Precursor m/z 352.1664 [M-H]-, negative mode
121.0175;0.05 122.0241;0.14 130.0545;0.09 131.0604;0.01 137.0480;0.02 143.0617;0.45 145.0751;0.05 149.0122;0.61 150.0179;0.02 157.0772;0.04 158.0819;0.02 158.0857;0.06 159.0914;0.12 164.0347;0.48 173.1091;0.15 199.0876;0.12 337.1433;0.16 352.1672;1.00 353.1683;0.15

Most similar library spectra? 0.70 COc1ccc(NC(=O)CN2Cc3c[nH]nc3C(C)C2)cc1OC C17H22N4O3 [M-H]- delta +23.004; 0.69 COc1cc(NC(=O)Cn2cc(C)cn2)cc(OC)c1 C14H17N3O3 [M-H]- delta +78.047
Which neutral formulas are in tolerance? C20H23N3O3 (-0.8 ppm), C17H33Cl2NS (+7.4 ppm), C12H24FN5O6 (+7.4 ppm), C21H21F2N3 (+9.4 ppm); 47 CHNOPSFCl formulas within 10 ppm
Give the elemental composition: C20H23N3O3
Connectivity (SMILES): CCCc1nc2ccccc2n1CC(=O)Nc1ccc(OC)cc1OC
MS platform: Bruker timsTOF Pro 2
Collision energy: stepped 20/40/60 eV
Collision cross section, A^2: 189.2
